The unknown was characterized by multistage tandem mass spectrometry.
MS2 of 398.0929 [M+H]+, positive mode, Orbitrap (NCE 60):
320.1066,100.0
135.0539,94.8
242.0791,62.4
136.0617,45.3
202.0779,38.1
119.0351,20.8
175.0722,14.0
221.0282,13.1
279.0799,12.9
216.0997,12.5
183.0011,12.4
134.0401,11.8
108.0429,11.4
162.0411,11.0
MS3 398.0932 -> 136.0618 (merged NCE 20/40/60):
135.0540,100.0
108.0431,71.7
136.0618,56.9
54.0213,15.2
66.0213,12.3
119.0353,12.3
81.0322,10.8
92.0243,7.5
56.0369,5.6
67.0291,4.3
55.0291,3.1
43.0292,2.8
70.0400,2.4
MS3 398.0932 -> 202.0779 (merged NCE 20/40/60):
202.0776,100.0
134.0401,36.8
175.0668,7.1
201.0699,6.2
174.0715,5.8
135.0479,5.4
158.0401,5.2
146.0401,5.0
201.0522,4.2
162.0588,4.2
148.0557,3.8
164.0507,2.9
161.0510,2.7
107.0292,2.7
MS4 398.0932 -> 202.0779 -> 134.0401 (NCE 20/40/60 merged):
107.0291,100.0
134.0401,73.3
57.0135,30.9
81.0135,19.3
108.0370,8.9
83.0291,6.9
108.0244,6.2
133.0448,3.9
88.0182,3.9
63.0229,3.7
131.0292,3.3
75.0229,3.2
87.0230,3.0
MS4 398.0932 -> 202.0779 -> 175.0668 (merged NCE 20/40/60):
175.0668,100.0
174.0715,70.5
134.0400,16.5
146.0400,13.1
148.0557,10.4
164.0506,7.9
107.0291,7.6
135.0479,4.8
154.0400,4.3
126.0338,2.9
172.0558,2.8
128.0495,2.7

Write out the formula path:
C18H14ClFN7O+ -(C7H5ClN4O)-> C11H9FN3+ -(C3H4N2)-> C8H5FN+
C18H14ClFN7O+ -(C7H5ClN4O)-> C11H9FN3+ -(CHN)-> C10H8FN2+
Formula: C18H13ClFN7O
Name: TM-N1324
Smiles: Cc1nn(-c2ncnc3nc[nH]c23)c2c1C(c1ccc(F)cc1Cl)CC(=O)N2
